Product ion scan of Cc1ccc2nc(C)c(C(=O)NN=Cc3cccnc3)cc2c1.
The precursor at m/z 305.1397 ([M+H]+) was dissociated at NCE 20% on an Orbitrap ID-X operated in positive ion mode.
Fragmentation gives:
158.0965 4, 184.0757 12, 199.0866 5, 201.1023 5, 305.1395 100
